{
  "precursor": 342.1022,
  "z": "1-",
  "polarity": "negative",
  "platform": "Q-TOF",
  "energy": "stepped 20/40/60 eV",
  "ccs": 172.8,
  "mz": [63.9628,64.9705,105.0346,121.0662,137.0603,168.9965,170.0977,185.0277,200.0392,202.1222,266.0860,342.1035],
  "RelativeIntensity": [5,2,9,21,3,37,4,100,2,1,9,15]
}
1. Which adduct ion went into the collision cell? [M-H]-
2. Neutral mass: 343.1090
3. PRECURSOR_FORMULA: C15H20NO6S-
4. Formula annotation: C15H21NO6S
5. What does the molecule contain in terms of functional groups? carboxylic acid, methoxy, sulfonamide, benzene ring, pyrrolidine
6. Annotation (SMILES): COCc1cccc(S(=O)(=O)N2CCCC2(COC)C(=O)O)c1
